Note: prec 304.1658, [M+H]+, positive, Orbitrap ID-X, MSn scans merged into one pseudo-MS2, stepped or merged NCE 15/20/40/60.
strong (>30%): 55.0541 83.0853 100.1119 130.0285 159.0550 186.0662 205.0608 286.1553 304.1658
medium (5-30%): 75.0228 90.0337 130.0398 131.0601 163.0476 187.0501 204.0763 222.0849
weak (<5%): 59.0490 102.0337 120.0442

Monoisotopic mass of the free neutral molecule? 303.1583
What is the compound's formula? C16H21N3O3
Give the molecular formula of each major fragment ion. 286.1553 C16H20N3O2+; 187.0501 C10H7N2O2+; 186.0662 C10H8N3O+; 159.0550 C9H7N2O+; 130.0285 C8H4NO+; 100.1119 C6H14N+; 83.0853 C6H11+; 55.0541 C4H7+
List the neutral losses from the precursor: H2O (water) to 286.1553
Enter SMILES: CCC(C)C(CO)NC(=O)c1nn(C)c(=O)c2ccccc12
